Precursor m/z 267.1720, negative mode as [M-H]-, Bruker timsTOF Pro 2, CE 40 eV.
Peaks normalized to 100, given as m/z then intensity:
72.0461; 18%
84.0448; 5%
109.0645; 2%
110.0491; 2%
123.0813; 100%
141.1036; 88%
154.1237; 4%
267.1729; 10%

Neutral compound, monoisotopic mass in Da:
268.1787
Give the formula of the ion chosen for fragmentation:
C14H23N2O3-
Can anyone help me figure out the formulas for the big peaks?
154.1237 C9H16NO-; 141.1036 C7H13N2O-; 123.0813 C8H11O-; 84.0448 C4H6NO-; 72.0461 C3H6NO-
m/z 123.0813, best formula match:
C8H11O-
Which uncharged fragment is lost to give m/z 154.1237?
C5H7NO2
Give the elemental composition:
C14H24N2O3
What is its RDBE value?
4
Functional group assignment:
carboxylic acid, amide, tertiary amine, piperazine
Connectivity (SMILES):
CN1CCN(C(=O)CC2(CC(=O)O)CCCC2)CC1
Title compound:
2-{1-[2-(4-methylpiperazin-1-yl)-2-oxoethyl]cyclopentyl}acetic acid
